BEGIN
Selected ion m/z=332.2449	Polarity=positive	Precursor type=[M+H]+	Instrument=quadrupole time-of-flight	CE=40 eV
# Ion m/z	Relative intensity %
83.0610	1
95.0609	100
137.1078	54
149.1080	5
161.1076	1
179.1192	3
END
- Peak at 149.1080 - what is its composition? C9H13N2+
- Which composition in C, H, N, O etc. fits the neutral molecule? C18H29N5O
- Notes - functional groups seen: secondary amine; imidazole; pyrazole
- What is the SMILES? Cc1nn(C(C)C)cc1CNC(c1nccn1C)C1CCOCC1
